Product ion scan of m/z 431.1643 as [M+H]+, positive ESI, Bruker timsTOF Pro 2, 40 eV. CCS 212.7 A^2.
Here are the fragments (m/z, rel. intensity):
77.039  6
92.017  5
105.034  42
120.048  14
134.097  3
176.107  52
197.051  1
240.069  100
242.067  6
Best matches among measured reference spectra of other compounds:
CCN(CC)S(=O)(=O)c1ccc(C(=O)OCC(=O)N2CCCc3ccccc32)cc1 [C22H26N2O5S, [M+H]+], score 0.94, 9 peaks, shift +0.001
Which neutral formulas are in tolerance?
C15H32ClN4O4PS (0.0 ppm), C30H22O3 (+0.3 ppm), C22H32ClFOS2 (+0.7 ppm), C22H26N2O5S (+1.8 ppm); 203 CHNOPSFCl formulas within 10 ppm
Neutral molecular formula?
C22H26N2O5S
Major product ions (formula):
240.069 C11H14NO3S+; 176.107 C11H14NO+; 105.034 C7H5O+
Do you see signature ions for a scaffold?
105.034 = benzoyl; 77.039 = phenyl
Annotated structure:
O=S(=O)(c1ccc(C(=O)OCC(=O)N2c3ccccc3CC2C)cc1)N(CC)CC
